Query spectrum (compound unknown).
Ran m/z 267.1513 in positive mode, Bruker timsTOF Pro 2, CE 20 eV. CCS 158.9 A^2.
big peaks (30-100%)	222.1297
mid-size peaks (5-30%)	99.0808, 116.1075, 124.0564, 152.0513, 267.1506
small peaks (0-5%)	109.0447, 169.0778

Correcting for [M+H]+, the parent compound comes out at 267.1513 - 1.0073 = 266.1440 Da.
Mass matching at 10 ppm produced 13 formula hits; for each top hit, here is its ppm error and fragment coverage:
C11H20F2N2O3 -0.7 ppm, 12%
C14H19FN2O2 +3.6 ppm, 99%
C14H22N2OS -4.7 ppm, 12%
C17H18N2O +7.9 ppm, 12%
C7H16F2N8O +9.4 ppm, 23%
Chosen: C14H19FN2O2. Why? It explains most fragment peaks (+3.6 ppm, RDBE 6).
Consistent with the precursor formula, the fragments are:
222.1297 C13H17FNO+, loss of formamide (or NH3 + CO) (CH3NO)
152.0513 C8H7FNO+, loss of C6H13NO
124.0564 C7H7FN+, loss of C7H13NO2
116.1075 C6H14NO+, loss of C8H6FNO
99.0808 C6H11O+, loss of C8H9FN2O
Observed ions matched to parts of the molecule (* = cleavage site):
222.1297 *C(NC(C)C1CCCO1)c1ccc(F)cc1
152.0513 *C(C(N)=O)c1ccc(F)cc1
124.0564 *NC(*)c1ccc(F)cc1
116.1075 *NC(C)C1CCCO1
Pretty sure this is c1cc(F)ccc1C(NC(C)C1CCCO1)C(N)=O - formula checks out as C14H19FN2O2.
